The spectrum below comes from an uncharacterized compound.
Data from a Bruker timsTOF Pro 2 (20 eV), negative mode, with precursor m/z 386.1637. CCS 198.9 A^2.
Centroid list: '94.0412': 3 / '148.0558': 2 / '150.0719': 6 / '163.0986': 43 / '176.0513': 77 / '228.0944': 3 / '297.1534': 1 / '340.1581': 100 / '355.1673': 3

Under [M+HCOO]-, neutral M equals 386.1637 - 44.9982 = 341.1655 Da.
Elemental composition C18H20FN5O (+0.9 ppm, RDBE 11), picked from 37 formulas within 10 ppm.
Main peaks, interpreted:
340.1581 C18H19FN5O-, loss of formic acid from the adduct (CH2O2)
176.0513 C10H7FNO-, loss of C9H14N4O2
163.0986 C8H11N4-, loss of C11H10FNO3
150.0719 C9H9FN-, loss of C10H12N4O3
Cleavage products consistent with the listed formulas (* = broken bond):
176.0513 *C(=O)NC1CC1c1ccc(F)cc1
163.0986 *N1CCN(c2cnccn2)CC1
150.0719 *NC1CC1c1ccc(F)cc1
The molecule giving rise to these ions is O=C(NC1CC1c1ccc(F)cc1)N1CCN(c2cnccn2)CC1 (C18H20FN5O).
